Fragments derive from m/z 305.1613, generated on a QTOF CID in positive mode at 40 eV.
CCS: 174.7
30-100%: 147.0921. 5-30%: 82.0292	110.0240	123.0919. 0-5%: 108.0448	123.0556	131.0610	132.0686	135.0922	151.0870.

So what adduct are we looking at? [M+H]+. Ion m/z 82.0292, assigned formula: C4H4NO+. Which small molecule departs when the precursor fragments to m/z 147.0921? C6H10N2O3. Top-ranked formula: C15H20N4O3. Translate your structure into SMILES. COC1CC(c2nc(C)c(C)[nH]2)N(C(=O)c2ocnc2C)C1.
